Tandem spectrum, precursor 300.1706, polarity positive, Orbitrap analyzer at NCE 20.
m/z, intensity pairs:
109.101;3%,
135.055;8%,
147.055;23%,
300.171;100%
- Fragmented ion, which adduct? [M+H]+
- Neutral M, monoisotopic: 299.1634
- Precursor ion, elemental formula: C17H22N3O2+
- Identify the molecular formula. C17H21N3O2
- Groups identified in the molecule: amide; aniline nitrogen; benzene ring
- SMILES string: CC1(C(=O)NCc2ccc3oc(N)nc3c2)CC2CCC1C2
